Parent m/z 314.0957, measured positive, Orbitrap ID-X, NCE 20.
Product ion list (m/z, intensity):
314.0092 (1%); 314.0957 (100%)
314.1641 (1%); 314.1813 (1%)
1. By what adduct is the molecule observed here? [M+H]+
2. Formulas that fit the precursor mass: C16H15N3O2S (-0.2 ppm), C8H16F5N3O2S (+0.3 ppm), C13H16FN3O3S (-3.9 ppm); 26 CHNOPSFCl formulas within 5 ppm
3. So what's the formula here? C16H15N3O2S
